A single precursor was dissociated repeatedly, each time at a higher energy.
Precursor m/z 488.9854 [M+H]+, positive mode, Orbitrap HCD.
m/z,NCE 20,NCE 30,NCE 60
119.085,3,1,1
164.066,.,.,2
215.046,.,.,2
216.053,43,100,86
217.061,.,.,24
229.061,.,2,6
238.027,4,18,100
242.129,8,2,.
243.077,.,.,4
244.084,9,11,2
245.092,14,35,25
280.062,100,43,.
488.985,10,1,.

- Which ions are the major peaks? 245.092 C13H13N2O3+; 244.084 C13H12N2O3+; 238.027 C11H9ClNO3+; 217.061 C11H9N2O3+; 216.053 C11H8N2O3+
- Deduce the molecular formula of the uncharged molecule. C19H15Cl3N2O5S
- Which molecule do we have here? Vonafexor
- SMILES: O=C(O)c1cc2c(Cl)c(N3CCN(S(=O)(=O)c4c(Cl)cccc4Cl)CC3)ccc2o1
